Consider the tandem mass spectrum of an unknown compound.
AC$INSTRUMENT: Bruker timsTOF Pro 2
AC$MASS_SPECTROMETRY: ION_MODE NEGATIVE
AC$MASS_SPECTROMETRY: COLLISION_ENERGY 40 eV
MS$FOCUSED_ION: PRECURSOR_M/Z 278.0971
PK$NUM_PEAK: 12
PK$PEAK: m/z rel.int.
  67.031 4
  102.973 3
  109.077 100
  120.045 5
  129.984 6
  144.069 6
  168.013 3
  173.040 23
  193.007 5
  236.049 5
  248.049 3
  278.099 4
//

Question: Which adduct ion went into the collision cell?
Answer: [M-H]-
Question: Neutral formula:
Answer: C13H17N3O2S
Question: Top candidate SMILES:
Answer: Cc1ccccc1NS(=O)(=O)c1cnn(C(C)C)c1
Question: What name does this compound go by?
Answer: N-(2-methylphenyl)-1-(propan-2-yl)-1H-pyrazole-4-sulfonamide
